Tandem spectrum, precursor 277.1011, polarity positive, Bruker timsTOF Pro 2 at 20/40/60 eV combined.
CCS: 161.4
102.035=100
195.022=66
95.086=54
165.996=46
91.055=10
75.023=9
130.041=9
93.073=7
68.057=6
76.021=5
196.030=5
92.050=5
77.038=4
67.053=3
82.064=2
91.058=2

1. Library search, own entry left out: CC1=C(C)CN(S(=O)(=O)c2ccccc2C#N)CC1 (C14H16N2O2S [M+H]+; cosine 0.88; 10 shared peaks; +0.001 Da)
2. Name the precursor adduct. [M+H-H2O]+
3. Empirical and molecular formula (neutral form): C14H18N2O3S
4. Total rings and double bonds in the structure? 7
5. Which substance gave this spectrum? 4-cyano-N-[(3-hydroxycyclohexyl)methyl]benzene-1-sulfonamide
6. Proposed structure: c1cc(C#N)ccc1S(=O)(=O)NCC1CCCC(O)C1
